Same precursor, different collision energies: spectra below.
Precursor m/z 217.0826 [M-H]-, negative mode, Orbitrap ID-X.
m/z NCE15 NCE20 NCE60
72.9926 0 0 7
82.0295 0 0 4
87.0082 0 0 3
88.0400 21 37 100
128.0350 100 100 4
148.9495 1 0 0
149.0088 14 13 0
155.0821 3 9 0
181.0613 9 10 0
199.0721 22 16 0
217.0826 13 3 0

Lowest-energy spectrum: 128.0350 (C5H6NO3-) on top. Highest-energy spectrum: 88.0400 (C3H6NO2-) on top.
Question: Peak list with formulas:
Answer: 199.0721 C8H11N2O4-, 181.0613 C8H9N2O3-, 128.0350 C5H6NO3-, 88.0400 C3H6NO2-
Question: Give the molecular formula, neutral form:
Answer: C8H14N2O5
Question: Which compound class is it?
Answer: Carboxylic acids and derivatives / Amino acids, peptides, and analogues
Question: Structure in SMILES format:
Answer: CC(NC(=O)CCC(N)C(=O)O)C(=O)O
Question: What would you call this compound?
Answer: Gamma-Glutamylalanine
